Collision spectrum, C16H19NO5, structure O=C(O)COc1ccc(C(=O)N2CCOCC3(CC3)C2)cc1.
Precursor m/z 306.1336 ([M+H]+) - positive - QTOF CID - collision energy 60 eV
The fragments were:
- TALL (above 30% of base peak): 93.034 121.029
- MEDIUM (5-30%): 65.039 77.039 92.026 179.034
- SHORT (below 5%): 75.023 81.034 107.049 109.029
CCS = 172.8
